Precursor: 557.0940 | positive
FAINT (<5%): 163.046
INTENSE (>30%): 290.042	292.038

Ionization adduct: [2M+Na]+. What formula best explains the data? C10H10ClN5O2. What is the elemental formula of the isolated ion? C20H20Cl2N10NaO4+. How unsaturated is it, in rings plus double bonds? 8. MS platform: Bruker timsTOF Pro 2. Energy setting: 20/40/60 eV combined. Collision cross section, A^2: 245.9.
